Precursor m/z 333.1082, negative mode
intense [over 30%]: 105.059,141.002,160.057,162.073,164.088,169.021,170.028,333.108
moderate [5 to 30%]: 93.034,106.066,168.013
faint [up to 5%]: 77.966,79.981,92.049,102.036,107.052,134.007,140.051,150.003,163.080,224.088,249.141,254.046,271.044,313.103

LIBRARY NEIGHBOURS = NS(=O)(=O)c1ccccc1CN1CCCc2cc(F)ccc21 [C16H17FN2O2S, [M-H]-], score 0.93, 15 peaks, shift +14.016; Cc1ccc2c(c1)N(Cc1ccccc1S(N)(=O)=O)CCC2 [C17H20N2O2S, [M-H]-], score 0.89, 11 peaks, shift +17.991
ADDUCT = [M-H]-
NEUTRAL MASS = 334.1151
FORMULA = C17H19FN2O2S
FRAGMENTS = 170.028 C7H8NO2S-; 164.088 C10H11FN-; 162.073 C10H9FN-
GROUPS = aniline nitrogen, sulfonamide, benzene ring, aryl fluoride
SMILES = Cc1cc(F)cc2c1N(Cc1ccccc1S(N)(=O)=O)CCC2
NAME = 2-[(6-fluoro-8-methyl-1,2,3,4-tetrahydroquinolin-1-yl)methyl]benzene-1-sulfonamide
INSTRUMENT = Bruker timsTOF Pro 2
COLLISION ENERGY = 40 eV
CCS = 177.7
